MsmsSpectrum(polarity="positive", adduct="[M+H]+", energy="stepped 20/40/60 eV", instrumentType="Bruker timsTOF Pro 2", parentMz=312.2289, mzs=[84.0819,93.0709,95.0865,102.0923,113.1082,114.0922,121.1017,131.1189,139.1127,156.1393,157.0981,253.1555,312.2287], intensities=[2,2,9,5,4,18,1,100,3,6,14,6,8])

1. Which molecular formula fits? C16H29N3O3
2. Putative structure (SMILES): CCCNC(=O)CCNC(=O)NC1CCCC12CCOCC2
